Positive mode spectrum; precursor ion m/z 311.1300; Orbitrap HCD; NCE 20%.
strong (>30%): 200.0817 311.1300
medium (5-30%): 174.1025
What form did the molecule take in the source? [M+H]+. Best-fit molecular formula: C17H15FN4O. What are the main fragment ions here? 200.0817 C11H10N3O+; 174.1025 C10H12N3+. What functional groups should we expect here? amide; benzene ring; pyridine; pyrazole; aryl fluoride. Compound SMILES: CCc1c(C(=O)Nc2cccc(F)c2)cnn1-c1ccccn1.
